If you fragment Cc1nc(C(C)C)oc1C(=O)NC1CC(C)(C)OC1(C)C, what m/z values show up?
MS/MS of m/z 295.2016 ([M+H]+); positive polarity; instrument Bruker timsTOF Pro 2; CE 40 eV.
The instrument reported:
medium [5–30 %] at m/z 84.044 [C4H6NO+]; 110.061 [C6H8NO+]; 237.161 [C13H21N2O2+].
tall [> 30 %] at m/z 111.068 [C6H9NO+]; 126.092 [C7H12NO+]; 152.071 [C8H10NO2+]; 169.098 [C8H13N2O2+]; 239.140 [C12H19N2O3+].
